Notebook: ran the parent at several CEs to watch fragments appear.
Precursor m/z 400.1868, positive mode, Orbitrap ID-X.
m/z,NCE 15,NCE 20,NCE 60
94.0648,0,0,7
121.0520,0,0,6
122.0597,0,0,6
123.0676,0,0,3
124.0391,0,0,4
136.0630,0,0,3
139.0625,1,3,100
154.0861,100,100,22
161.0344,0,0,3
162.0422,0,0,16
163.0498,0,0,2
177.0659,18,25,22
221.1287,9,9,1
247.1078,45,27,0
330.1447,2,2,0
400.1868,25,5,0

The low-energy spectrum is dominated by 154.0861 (C8H12NO2+), the high-energy spectrum by 139.0625 (C7H9NO2+).
Adduct: [M+H]+
Formula: C21H25N3O5
Smiles: COc1cccc(NC(=O)Nc2ccc3c(c2)N(C)C(=O)C(C)(C)CO3)c1OC
